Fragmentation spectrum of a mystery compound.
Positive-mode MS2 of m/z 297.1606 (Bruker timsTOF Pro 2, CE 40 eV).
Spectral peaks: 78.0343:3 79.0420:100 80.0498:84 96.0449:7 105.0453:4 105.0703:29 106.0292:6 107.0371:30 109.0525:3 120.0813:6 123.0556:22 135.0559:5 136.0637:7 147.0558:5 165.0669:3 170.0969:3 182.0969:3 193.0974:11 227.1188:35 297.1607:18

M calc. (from [M+H]+): 297.1606 - 1.0073 = 296.1533 Da
There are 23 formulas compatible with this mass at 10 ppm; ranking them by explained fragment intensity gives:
C18H20N2O2 +2.9 ppm, 100%
C11H17FN8O +8.1 ppm, 96%
C15H21FN2O3 -1.0 ppm, 89%
C13H21ClN6 +5.7 ppm, 89%
C15H24N2O2S -8.5 ppm, 89%
C11H17FN8O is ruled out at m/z 165.0669, a fragment that C18H20N2O2 explains as C8H9N2O2+.
C18H20N2O2 (+2.9 ppm, RDBE 10) gives the best fit to the product ions.
Peak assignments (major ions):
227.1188 C14H15N2O+, loss of C4H6O
107.0371 C6H5NO+, loss of C12H16NO
105.0703 C8H9+, loss of C10H12N2O2
80.0498 C5H6N+, loss of C13H15NO2
79.0420 C5H5N+, loss of C13H16NO2
Each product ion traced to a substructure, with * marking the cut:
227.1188 *N(CCc1ccccc1)C(=O)c1ccncc1
107.0371 *C(=O)c1ccncc1
105.0703 *CCc1ccccc1
80.0498 *c1ccncc1
The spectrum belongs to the C18H20N2O2 compound O=C(c1ccncc1)N(CCc1ccccc1)C1CCOC1.
